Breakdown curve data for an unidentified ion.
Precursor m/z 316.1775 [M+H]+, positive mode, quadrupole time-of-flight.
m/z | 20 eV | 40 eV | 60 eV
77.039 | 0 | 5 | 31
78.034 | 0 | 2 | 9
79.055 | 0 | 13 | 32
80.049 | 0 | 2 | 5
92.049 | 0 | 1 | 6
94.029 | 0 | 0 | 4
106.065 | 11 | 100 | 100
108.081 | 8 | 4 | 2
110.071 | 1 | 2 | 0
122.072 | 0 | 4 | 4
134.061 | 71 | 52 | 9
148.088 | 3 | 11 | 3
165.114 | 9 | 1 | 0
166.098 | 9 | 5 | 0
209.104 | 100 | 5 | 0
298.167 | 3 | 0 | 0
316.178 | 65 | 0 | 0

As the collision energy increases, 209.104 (C9H13N4O2+) gives way to 106.065 (C7H8N+) as the dominant ion.
Question: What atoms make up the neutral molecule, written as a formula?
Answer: C16H21N5O2
Question: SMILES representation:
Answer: Cc1n[nH]c(C2CCC(CNC(=O)c3cccn3C3CC3)O2)n1
